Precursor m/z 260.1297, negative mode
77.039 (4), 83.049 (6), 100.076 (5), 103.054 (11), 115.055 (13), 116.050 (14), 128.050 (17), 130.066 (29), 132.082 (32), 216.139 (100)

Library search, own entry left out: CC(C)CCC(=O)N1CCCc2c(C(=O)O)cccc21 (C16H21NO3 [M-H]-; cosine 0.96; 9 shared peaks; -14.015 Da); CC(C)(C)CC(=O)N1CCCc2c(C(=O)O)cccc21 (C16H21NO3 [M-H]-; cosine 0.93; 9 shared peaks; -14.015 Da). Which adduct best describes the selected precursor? [M-H]-. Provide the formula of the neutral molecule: C15H19NO3. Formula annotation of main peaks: 216.139 C14H18NO-; 132.082 C9H10N-; 130.066 C9H8N-. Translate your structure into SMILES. CC(C)CC(=O)N1CCCc2c(C(=O)O)cccc21. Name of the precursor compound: 1-(3-methylbutanoyl)-1,2,3,4-tetrahydroquinoline-5-carboxylic acid. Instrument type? Bruker timsTOF Pro 2. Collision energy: 40 eV. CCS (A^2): 167.9.
